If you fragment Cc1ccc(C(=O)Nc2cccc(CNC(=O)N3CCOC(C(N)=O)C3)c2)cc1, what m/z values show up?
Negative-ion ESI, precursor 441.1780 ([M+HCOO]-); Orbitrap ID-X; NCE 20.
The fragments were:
**S [> 30 %]** 265.0974 [C16H13N2O2-],395.1721 [C21H23N4O4-]
**M [5–30 %]** 308.1399 [C18H18N3O2-]
**W [≤ 5 %]** 44.9977,129.0664 [C5H9N2O2-]
